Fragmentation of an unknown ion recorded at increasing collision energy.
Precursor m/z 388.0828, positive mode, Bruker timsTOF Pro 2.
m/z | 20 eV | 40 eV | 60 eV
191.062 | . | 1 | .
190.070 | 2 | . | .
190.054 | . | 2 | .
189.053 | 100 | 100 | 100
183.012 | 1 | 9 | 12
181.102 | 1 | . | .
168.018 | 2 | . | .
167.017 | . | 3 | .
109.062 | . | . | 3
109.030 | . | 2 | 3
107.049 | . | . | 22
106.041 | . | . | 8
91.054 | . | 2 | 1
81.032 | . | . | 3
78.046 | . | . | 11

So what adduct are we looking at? [M+H]+. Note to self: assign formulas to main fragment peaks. 189.053 C9H8F3O+, 107.049 C7H7O+, 78.046 C6H6+. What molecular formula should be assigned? C17H16F3NO4S. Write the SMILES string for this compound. CS(=O)(=O)c1ccccc1C(=O)NCc1ccc(OCC(F)(F)F)cc1.
